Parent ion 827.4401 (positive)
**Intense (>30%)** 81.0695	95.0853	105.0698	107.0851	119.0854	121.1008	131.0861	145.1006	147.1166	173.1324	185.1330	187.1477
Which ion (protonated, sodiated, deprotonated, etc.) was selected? [M+H]+
Elemental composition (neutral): C42H66O16
What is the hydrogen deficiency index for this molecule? 10
Report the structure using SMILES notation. CC1(C)CCC2(C(=O)OC3OC(COC4OC(CO)C(O)C(O)C4O)C(O)C(O)C3O)CCC3(C)C(=CCC4C5(C)CCC(O)C(C)(C(=O)O)C5CCC43C)C2C1O
MS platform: Orbitrap ID-X
CE: 60% (normalized)
